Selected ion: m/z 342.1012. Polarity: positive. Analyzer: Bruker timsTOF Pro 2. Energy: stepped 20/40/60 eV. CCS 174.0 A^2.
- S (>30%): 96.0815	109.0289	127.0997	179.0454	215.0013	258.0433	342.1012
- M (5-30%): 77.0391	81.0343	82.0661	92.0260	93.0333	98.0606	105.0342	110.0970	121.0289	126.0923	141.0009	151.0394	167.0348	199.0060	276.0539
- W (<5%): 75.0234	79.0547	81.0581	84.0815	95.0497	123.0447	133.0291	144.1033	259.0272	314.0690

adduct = [M+H]+
neutral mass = 341.0933
precursor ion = C15H20NO6S+
formula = C15H19NO6S
rdbe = 7
smiles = O=C(O)COc1ccc(S(=O)(=O)N2CCOCC3(CC3)C2)cc1
